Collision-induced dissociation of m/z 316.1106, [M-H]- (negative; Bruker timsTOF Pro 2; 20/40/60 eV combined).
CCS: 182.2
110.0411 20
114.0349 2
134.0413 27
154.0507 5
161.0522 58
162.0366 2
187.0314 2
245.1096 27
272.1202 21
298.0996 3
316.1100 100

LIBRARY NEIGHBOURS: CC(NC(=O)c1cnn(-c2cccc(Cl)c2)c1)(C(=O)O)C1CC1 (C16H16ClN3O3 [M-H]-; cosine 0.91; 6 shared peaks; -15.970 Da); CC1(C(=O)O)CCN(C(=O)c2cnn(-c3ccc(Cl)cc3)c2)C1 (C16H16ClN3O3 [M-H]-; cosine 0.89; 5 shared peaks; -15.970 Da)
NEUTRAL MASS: 317.1176
CANDIDATE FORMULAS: C16H16FN3O3 (+1.0 ppm), C11H19F4N3OS (-2.0 ppm), C10H22Cl2FN5O (-2.1 ppm), C9H21F2N5OS2 (+7.3 ppm); 50 CHNOPSFCl formulas within 10 ppm
FORMULA: C16H16FN3O3
FRAGMENTS: 272.1202 C15H15FN3O-, 161.0522 C9H6FN2-, 154.0507 C7H8NO3-
SMILES: O=C(NC(CC1CC1)C(=O)O)c1cnn(-c2ccc(F)cc2)c1
